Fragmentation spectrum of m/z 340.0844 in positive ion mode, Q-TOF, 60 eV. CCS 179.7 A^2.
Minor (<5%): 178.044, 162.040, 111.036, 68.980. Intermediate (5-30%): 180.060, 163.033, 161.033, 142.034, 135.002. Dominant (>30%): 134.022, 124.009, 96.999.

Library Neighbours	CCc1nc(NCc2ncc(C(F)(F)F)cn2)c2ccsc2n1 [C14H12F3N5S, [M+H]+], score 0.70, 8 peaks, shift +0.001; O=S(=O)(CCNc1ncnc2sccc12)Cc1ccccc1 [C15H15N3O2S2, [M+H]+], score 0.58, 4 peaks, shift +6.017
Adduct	[M+H]+
Formula	C14H12F3N5S
Precursor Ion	C14H13F3N5S+
Fragments	180.060 C8H10N3S+; 163.033 C8H7N2S+; 161.033 C6H4F3N2+
Smiles	CCc1nc(NCc2cnc(C(F)(F)F)nc2)c2ccsc2n1
